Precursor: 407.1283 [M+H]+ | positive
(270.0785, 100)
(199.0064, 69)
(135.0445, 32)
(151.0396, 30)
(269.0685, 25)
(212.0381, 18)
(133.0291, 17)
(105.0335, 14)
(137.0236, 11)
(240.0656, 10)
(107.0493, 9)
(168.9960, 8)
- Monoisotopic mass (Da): 406.1199
- What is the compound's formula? C19H22N2O6S
- What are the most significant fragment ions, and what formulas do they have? 270.0785 C12H16NO4S+, 212.0381 C9H10NO3S+, 199.0064 C8H7O4S+, 135.0445 C8H7O2+, 133.0291 C8H5O2+
- Translate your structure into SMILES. CCN(CC)S(=O)(=O)c1cc(C(=O)Nc2ccc3c(c2)OCO3)ccc1OC
- Instrument: Bruker timsTOF Pro 2
- CE: 40 eV
- CCS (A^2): 201.6
